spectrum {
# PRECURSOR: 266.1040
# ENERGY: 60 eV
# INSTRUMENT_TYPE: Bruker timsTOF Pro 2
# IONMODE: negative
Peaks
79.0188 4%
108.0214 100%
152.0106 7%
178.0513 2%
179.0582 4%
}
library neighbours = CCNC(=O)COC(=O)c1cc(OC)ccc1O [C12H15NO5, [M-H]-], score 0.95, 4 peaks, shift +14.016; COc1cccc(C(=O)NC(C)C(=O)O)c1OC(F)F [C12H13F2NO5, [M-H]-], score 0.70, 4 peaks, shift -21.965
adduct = [M-H]-
candidate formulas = C14H21NS2 (-1.0 ppm), C13H17NO5 (+2.3 ppm), C14H18FNOS (+7.3 ppm), C13H18ClN3O (-9.6 ppm); 14 CHNOPSFCl formulas within 10 ppm
formula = C13H17NO5
smiles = CCNC(=O)C(C)OC(=O)c1cc(OC)ccc1O
